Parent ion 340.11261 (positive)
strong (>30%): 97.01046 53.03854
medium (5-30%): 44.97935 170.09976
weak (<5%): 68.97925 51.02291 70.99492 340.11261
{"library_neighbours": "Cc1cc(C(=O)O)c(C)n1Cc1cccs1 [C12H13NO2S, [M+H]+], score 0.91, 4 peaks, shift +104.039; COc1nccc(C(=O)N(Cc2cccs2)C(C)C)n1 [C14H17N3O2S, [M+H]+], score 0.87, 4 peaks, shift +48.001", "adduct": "[M+H]+", "neutral_mass": "339.1060", "candidate_formulas": "C17H22ClNO2S (-1.9 ppm), C10H22ClN7S2 (-3.9 ppm), C10H18F5N3O2S (+4.0 ppm); 37 CHNOPSFCl formulas within 5 ppm", "formula": "C17H22ClNO2S", "smiles": "CCC(C)NCc1cc(Cl)c(OCc2cccs2)c(OC)c1", "instrument": "Orbitrap ID-X, MSn scans merged into one pseudo-MS2", "collision_energy": "merged NCE 15/20/40/60"}
